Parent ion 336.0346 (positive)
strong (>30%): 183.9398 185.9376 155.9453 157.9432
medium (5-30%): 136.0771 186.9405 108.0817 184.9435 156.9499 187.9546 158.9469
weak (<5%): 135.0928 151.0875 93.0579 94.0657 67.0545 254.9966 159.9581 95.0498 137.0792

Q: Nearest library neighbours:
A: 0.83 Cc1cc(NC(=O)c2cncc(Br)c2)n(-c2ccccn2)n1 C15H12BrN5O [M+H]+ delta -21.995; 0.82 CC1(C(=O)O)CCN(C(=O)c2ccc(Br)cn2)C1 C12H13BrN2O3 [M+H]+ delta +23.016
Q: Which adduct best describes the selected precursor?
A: [M+H]+
Q: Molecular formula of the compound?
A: C14H14BrN3O2
Q: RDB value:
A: 9
Q: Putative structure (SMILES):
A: O=C(c1cncc(Br)c1)N1CCCC1c1cc(C)no1
Q: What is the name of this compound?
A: 3-bromo-5-[2-(3-methyl-1,2-oxazol-5-yl)pyrrolidine-1-carbonyl]pyridine
Q: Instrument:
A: Bruker timsTOF Pro 2
Q: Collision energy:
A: 40 eV
Q: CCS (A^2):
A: 167.5
